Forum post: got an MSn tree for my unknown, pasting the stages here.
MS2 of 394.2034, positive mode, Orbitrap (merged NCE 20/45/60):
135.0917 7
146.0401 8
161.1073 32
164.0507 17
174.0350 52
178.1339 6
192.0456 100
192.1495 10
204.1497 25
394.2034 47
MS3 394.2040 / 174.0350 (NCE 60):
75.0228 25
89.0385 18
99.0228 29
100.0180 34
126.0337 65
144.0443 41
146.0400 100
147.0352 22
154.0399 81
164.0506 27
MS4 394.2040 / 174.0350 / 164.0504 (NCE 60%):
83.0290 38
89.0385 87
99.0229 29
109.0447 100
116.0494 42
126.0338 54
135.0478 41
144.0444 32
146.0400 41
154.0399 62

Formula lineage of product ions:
C22H25FN5O+, minus C12H20N4 gives C10H5FNO+
Anyone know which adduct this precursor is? [M+H]+. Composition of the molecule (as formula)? C22H24FN5O. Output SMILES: Cc1nc(C2CCN(C(=O)c3cc(F)cc4cccnc34)CC2)c2n1CCNC2.
